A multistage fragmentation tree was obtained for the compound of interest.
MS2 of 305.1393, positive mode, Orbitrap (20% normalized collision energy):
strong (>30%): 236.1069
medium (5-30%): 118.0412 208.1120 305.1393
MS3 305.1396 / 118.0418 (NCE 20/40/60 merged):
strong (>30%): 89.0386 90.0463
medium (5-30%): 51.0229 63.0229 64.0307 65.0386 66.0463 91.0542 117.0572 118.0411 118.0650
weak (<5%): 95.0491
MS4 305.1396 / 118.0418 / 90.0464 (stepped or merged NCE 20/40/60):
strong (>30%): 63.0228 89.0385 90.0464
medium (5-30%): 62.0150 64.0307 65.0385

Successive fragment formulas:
C18H17N4O+, minus C10H11N4 gives C8H6O+, minus CO gives C7H6+
Q: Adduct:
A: [M+H]+
Q: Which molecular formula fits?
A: C18H16N4O
Q: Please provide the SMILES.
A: O=C(c1ccc(Cn2cncn2)cc1)N1CCc2ccccc21
Q: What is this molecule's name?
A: 1-{4-[(1H-1,2,4-TRIAZOL-1-YL)METHYL]BENZOYL}-2,3-DIHYDRO-1H-INDOLE
